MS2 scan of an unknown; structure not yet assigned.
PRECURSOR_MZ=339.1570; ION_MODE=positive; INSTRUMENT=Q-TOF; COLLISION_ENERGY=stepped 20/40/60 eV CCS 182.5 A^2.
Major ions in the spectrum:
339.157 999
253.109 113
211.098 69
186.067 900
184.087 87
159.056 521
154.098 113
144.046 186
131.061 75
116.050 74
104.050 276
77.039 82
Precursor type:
[M+H]+
Neutral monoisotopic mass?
338.1491
Which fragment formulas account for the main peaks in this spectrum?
253.109 C14H13N4O+; 211.098 C12H11N4+; 186.067 C10H8N3O+; 154.098 C7H12N3O+; 144.046 C9H6NO+; 116.050 C8H6N+; 104.050 C7H6N+; 77.039 C6H5+
Loss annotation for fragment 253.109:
C3H6N2O
Neutral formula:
C17H18N6O2
Groups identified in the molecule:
amide, alcohol, benzene ring, pyrazole
Deduced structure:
Cc1ccc(-n2cnnc2)c(C(=O)NC2CC(O)C2n2cccn2)c1
